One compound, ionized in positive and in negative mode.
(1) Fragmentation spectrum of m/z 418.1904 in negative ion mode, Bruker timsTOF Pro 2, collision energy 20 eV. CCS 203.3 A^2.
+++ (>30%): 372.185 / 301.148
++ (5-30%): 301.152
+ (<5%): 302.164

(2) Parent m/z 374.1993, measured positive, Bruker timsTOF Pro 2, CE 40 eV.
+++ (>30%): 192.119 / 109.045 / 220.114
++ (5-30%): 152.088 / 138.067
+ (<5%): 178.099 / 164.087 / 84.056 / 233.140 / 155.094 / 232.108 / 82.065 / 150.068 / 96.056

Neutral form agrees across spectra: 373.1922 from 418.1904 as [M+HCOO]-; 373.1920 from 374.1993 as [M+H]+.
1. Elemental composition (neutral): C19H24FN5O2
2. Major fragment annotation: from the [M+H]+ precursor, 220.114 C13H15FNO+; 192.119 C12H15FN+; 152.088 C9H11FN+; 109.045 C7H6F+
3. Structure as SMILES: C1CCC(C(=O)Nc2ccn(CCC(N)=O)n2)CN1Cc1cccc(F)c1
